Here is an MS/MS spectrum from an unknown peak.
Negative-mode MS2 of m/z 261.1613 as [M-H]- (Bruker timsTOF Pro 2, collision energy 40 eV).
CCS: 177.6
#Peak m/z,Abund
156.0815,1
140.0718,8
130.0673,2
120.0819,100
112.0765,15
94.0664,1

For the [M-H]- case the neutral comes to 261.1613 + 1.0073 = 262.1686 Da.
Q: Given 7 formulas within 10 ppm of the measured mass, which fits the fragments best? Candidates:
C8H22N8S -0.9 ppm, 97%
C15H22N2O2 +1.7 ppm, 100%
C8H19FN8O +7.6 ppm, 100%
C15H22N2O2 and C8H19FN8O explain the fragments about equally well. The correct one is C15H22N2O2 (+1.7 ppm, RDBE 6).
How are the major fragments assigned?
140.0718 C7H10NO2-, loss of C8H11N
120.0819 C8H10N-, loss of C7H11NO2
112.0765 C6H10NO-, loss of C9H11NO
Each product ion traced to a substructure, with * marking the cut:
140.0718 *C(=O)CCC(=O)NCCC
120.0819 *Nc1c(C)cccc1C
112.0765 *CCC(=O)NCCC
Identification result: N'-(2,6-dimethylphenyl)-N-propylbutanediamide (C15H22N2O2) with SMILES C(=O)(CCC(=O)NCCC)Nc1c(C)cccc1C.
